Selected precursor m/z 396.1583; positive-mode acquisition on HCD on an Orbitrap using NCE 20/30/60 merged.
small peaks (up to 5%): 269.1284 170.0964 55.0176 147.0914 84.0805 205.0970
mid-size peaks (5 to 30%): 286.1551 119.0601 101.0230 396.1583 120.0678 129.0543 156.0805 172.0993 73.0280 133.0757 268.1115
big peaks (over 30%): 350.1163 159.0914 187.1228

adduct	[M+H]+
neutral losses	C2H6O (ethanol) to 350.1163
formula	C18H25N3O5S
smiles	CCOC(=O)CCC(=O)N1CCC(N2c3ccccc3N(C)S2(=O)=O)CC1
